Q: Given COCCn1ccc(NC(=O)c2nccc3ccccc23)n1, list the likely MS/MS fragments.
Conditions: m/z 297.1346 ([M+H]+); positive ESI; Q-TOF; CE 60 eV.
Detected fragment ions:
75.023	3
77.039	8	C6H5+
101.039	23
128.050	100	C9H6N+
